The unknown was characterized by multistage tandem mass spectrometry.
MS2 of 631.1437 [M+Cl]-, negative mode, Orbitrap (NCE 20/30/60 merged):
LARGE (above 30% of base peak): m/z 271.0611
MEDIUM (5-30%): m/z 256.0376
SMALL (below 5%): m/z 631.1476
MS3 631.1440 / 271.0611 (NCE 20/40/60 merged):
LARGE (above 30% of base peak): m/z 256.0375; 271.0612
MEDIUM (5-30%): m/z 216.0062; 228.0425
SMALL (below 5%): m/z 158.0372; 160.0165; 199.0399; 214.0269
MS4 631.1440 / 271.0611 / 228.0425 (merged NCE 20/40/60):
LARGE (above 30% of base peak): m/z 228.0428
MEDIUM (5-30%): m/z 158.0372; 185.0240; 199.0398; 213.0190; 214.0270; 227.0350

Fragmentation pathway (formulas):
C27H32ClO15-, minus C12H21ClO10 gives C15H11O5-, minus C2H3O gives C13H8O4-
{"formula": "C27H32O15", "class": "Organoheterocyclic compounds / Naphthopyrans", "name": "Isorubrofusarin-6-O-|A-gentiobioside", "smiles": "COc1cc(OC2OC(COC3OC(CO)C(O)C(O)C3O)C(O)C(O)C2O)c2c(c1)cc(O)c1c(=O)cc(C)oc12", "main_family": "Fabaceae"}
